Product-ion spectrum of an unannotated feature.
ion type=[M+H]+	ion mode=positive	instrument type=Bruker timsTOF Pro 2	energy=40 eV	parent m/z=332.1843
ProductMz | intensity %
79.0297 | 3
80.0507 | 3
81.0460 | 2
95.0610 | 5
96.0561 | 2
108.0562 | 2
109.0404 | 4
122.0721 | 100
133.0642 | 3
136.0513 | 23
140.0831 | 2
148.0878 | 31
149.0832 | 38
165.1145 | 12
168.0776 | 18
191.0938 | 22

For [M+H]+ the neutral molecule weighs 332.1843 - 1.0073 = 331.1770.
Against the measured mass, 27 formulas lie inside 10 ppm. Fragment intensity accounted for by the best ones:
C12H22FN7O3 +0.6 ppm, 100%
C13H26N5O3P -0.9 ppm, 100%
C17H24F3NO2 +3.4 ppm, 95%
C19H25NO4 -4.0 ppm, 95%
C15H21N7O2 +4.1 ppm, 100%
Parsimony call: C15H21N7O2 (+4.1 ppm, RDBE 9) beats C12H22FN7O3, which covers the fragments equally but needs more heteroatom kinds.
MS2 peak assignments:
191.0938 C9H11N4O+, loss of C6H11N3O
149.0832 C7H9N4+, loss of C8H13N3O2
148.0878 C8H10N3+, loss of C7H12N4O2
136.0513 C6H6N3O+, loss of C9H16N4O
122.0721 C6H8N3+, loss of C9H14N4O2
Fragment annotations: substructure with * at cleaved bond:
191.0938 *C(=O)N1CCN(c2ncccn2)CC1
148.0878 *CCN(CC*)c1ncccn1
136.0513 *CCn1cc(NC(*)=O)cn1
Structure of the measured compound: N-[1-(2-methoxyethyl)-1H-pyrazol-4-yl]-4-(pyrimidin-2-yl)piperazine-1-carboxamide, C15H21N7O2, COCCn1cc(NC(=O)N2CCN(c3ncccn3)CC2)cn1.
